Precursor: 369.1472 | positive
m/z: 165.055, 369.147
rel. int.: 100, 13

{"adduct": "[M+H]+", "formula": "C17H24N2O5S", "fragments": "165.055 C9H9O3+", "rdbe": "7", "groups": "amide; sulfone; methoxy; tertiary amine; benzene ring; piperazine", "smiles": "c1(OC)cc(OC)cc(C(=O)N2CCN(C3CCS(=O)(=O)C3)CC2)c1", "instrument": "Orbitrap ID-X", "collision_energy": "NCE 20%"}
